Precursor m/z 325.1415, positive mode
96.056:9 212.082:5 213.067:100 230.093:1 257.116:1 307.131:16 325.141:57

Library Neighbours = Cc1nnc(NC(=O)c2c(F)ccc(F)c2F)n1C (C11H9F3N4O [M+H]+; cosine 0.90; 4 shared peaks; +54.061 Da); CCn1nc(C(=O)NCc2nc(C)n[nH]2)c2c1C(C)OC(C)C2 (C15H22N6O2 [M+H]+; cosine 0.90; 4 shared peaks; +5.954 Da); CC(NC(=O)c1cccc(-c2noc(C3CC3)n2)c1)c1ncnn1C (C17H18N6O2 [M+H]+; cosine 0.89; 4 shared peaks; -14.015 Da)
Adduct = [M+H]+
Neutral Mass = 324.1335
Formula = C16H16N6O2
Fragments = 307.131 C16H15N6O+, 213.067 C12H9N2O2+, 96.056 C4H6N3+
Name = 3-(5-cyclopropyl-1,2,4-oxadiazol-3-yl)-N-[(5-methyl-1H-1,2,4-triazol-3-yl)methyl]benzamide
Smiles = Cc1nc(CNC(=O)c2cccc(-c3noc(C4CC4)n3)c2)n[nH]1
Instrument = Bruker timsTOF Pro 2
Collision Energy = 20 eV
Ccs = 189.8
